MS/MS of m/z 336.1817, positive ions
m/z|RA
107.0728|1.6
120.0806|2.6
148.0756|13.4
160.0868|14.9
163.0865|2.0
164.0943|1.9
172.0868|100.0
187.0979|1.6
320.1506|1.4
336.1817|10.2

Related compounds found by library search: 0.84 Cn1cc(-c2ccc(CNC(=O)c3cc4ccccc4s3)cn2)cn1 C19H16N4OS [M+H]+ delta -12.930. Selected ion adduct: [M+H]+. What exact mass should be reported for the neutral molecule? 335.1746. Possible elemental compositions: C11H22F5N5O (-0.1 ppm), C19H21N5O (-0.6 ppm), C11H23ClFN9 (-1.4 ppm), C16H30FNOS2 (-2.6 ppm); 13 CHNOPSFCl formulas within 5 ppm. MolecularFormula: C19H21N5O. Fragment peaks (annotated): 172.0868 C10H10N3+, 160.0868 C9H10N3+, 148.0756 C9H10NO+. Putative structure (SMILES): c1ccc(N(C)C)cc1C(=O)NCc1cc(-c2cccnc2)nn1C. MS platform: Orbitrap ID-X. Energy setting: NCE 45%.
